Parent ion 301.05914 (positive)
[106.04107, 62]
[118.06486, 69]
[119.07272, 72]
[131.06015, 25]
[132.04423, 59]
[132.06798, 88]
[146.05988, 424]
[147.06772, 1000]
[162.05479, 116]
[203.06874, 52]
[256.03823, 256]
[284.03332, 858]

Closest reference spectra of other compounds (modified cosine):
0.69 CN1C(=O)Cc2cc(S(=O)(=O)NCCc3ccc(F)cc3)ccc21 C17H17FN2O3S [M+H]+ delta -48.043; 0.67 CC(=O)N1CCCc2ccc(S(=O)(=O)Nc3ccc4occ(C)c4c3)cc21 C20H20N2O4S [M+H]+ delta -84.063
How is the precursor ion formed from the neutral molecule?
[M+H]+
Which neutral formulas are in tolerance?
C9H16O9S (+1.2 ppm), C12H9N6O2P (-2.0 ppm), C10H12N4O5S (-3.3 ppm); 34 CHNOPSFCl formulas within 5 ppm
Which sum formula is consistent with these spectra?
C10H12N4O5S
Fragmentation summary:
284.03332 C10H10N3O5S+; 256.03823 C9H10N3O4S+; 147.06772 C9H9NO+; 146.05988 C9H8NO+; 119.07272 C8H9N+
Annotated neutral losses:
H3N (ammonia) to 284.03332; CH3NO (formamide (or NH3 + CO)) to 256.03823
Likely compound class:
Organoheterocyclic compounds / Indoles and derivatives
SMILES:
CN1c2cc(O)c(N=NC(N)=O)cc2CC1S(=O)(=O)O
Proposed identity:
Carbazochrome sulfonic acid
Which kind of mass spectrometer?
Orbitrap ID-X
Energy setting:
NCE 15/20/60 merged
